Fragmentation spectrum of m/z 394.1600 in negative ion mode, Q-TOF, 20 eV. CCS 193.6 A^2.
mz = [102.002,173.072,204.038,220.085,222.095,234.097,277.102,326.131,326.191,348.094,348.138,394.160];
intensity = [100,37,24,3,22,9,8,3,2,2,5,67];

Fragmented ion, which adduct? [M-H]-. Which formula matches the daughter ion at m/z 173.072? C10H9N2O-. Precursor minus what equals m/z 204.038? C12H16NO. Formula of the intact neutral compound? C22H25N3O2S. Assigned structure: O=C(CSCc1nc(-c2ccccc2C)no1)NC(C)c1ccc(CC)cc1.
